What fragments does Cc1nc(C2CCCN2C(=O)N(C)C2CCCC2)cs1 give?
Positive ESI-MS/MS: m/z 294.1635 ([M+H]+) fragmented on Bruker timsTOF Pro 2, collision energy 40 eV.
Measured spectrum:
m/z (Th) = 152.053 195.059 111.027 94.065 69.070 118.066 126.092 77.039 139.045 167.065 138.038 150.037
relative abundance = 100 77 42 15 14 13 13 11 8 8 6 6
ann = [C8H10NS+] [C9H11N2OS+] [C6H7S+] [C6H8N+] [C5H9+] - [C7H12NO+] - [C7H9NS+] [C8H11N2S+] [C7H8NS+] [C8H8NS+]
